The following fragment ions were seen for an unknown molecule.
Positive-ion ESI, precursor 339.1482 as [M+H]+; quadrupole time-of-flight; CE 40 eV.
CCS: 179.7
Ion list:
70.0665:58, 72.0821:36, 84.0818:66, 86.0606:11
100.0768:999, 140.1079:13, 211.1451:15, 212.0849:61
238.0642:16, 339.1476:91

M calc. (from [M+H]+): 339.1482 - 1.0073 = 338.1409 Da
Mass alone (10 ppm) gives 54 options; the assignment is C17H23ClN2O3, error +3.6 ppm, RDBE 7.
Breaking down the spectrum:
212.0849 C11H15ClNO+, loss of C6H9NO2
100.0768 C5H10NO+, loss of C12H14ClNO2; methylene-morpholinium
84.0818 C5H10N+, loss of C12H14ClNO3; tetrahydropyridinium (piperidine type)
72.0821 C4H10N+, loss of C13H14ClNO3
70.0665 C4H8N+, loss of C13H16ClNO3
Matched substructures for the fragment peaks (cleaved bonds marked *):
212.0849 *N1CCC(Oc2ccccc2Cl)CC1
100.0768 *C1CN(C)CCO1
84.0818 *C1CCN(*)CC1
72.0821 *CCN(C)C*
The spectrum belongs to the C17H23ClN2O3 compound CN1CCOC(C(=O)N2CCC(Oc3ccccc3Cl)CC2)C1.
